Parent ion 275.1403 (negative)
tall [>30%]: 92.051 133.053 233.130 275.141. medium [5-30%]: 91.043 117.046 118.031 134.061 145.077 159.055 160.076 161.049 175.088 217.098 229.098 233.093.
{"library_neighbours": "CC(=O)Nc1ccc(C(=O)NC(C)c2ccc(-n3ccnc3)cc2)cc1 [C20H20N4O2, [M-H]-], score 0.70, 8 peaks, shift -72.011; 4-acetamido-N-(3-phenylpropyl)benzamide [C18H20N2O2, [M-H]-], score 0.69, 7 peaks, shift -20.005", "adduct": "[M-H]-", "neutral_mass": "276.1474", "formula": "C15H20N2O3", "fragments": "233.130 C13H17N2O2-; 175.088 C10H11N2O-; 145.077 C9H9N2-; 133.053 C8H7NO-; 92.051 C6H6N-", "neutral_losses": "C2H2O (ketene) to 233.130", "smiles": "CC(=O)Nc1ccc(C(=O)N2C(C)COCC2C)cc1", "instrument": "Bruker timsTOF Pro 2", "collision_energy": "40 eV", "ccs": "171.3"}
